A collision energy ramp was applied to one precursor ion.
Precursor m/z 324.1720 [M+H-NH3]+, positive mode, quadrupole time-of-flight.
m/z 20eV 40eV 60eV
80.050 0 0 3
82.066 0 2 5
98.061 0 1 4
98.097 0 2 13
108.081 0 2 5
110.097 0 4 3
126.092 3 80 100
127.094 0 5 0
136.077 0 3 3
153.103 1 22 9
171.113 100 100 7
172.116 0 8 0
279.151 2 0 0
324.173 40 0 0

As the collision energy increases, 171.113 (C8H15N2O2+) gives way to 126.092 (C7H12NO+) as the dominant ion.
fragments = 171.113 C8H15N2O2+; 153.103 C8H13N2O+; 126.092 C7H12NO+; 98.097 C6H12N+
formula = C19H24N4O2
smiles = O=C(NCCc1ccc2ccccc2n1)N1CCN2CCOCC2C1
